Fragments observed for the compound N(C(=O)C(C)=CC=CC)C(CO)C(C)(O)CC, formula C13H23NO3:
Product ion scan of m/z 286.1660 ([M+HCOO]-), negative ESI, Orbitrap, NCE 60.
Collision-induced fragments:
• 41.9982: 11%
• 44.9978: 100%
• 71.0499: 4%
• 108.0451: 2%
• 150.0923: 3%
